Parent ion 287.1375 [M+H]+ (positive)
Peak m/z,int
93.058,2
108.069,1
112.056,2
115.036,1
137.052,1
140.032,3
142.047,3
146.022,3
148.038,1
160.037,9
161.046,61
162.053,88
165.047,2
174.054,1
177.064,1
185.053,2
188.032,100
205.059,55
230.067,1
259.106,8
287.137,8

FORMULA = C14H17F3N2O
FRAGMENTS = 205.059 C8H8F3N2O+; 188.032 C8H5F3NO+; 162.053 C7H7F3N+; 161.046 C7H6F3N+; 160.037 C7H5F3N+
RDBE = 6
SMILES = CCC1(NC(=O)Cc2cnccc2C(F)(F)F)CCC1
INSTRUMENT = Bruker timsTOF Pro 2
COLLISION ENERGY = 40 eV
CCS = 167.3
